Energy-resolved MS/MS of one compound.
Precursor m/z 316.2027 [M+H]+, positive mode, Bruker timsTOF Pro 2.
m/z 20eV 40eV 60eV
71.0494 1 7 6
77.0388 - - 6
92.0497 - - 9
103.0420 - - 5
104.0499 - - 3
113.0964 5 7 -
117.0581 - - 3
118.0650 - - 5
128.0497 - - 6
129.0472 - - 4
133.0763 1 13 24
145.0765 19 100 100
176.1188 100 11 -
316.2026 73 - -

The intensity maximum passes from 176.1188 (C10H14N3+) at low energy to 145.0765 (C9H9N2+) at high energy.
{"fragments": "176.1188 C10H14N3+; 145.0765 C9H9N2+; 133.0763 C8H9N2+", "formula": "C18H25N3O2", "smiles": "CCC1OCCCC1C(=O)N(C)Cc1nc2ccccc2n1C"}
